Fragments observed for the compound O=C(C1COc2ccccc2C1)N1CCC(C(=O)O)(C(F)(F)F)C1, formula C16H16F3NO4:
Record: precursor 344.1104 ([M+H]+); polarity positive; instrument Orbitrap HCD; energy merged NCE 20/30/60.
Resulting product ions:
79.054 8 C6H7+
105.070 90 C8H9+
133.065 100 C9H9O+
146.041 22 C6H6F2NO+
166.047 6 C6H7F3NO+
179.070 7
184.058 85 C6H9F3NO2+
344.110 33 C16H17F3NO4+
